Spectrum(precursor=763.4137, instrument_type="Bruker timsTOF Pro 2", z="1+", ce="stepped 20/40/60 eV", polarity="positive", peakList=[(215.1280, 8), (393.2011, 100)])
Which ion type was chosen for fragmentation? [2M+Na]+. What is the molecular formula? C19H26N6O2. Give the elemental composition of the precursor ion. C38H52N12NaO4+.
